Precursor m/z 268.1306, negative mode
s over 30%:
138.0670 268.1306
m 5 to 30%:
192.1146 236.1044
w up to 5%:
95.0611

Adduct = [M-H]-
Neutral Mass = 269.1376
Formula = C12H19N3O4
Smiles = COCC(C)(CC(=O)O)NC(=O)c1cc(C)n(C)n1
Instrument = Bruker timsTOF Pro 2
Collision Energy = stepped 20/40/60 eV
Ccs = 172.2
